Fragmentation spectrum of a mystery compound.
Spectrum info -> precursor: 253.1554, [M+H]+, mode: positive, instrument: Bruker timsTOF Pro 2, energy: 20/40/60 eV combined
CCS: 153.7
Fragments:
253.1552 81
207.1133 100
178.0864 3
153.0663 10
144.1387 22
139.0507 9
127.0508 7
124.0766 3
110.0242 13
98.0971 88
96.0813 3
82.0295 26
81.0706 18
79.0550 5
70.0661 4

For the [M+H]+ case the neutral comes to 253.1554 - 1.0073 = 252.1481 Da.
Exam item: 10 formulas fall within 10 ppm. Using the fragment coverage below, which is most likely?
C10H21FN2O4 -1.6 ppm, 37%
C13H20N2O3 +2.9 ppm, 89%
C8H21ClN6O +6.3 ppm, 79%
C11H17FN6 -6.9 ppm, 35%
C7H21N6O2P +7.0 ppm, 78%
Most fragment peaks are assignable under C13H20N2O3, so it is kept (+2.9 ppm, RDBE 5).
Formulas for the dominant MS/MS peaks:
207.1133 C11H15N2O2+, loss of ethanol (C2H6O)
144.1387 C8H18NO+, loss of C5H3NO2
98.0971 C6H12N+, loss of C7H9NO3
82.0295 C4H4NO+, loss of C9H17NO2
81.0706 C6H9+, loss of C7H12N2O3
With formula C13H20N2O3, the structure that explains the spectrum is CCOCC1CCCN(C(=O)Cc2ccon2)C1.
